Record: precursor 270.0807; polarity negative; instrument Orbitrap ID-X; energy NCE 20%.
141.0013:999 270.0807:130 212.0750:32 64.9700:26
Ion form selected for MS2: [M-H]-. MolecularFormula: C12H17NO4S. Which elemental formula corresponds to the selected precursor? C12H16NO4S-. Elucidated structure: CC(C)CN(CC(=O)O)S(=O)(=O)c1ccccc1.
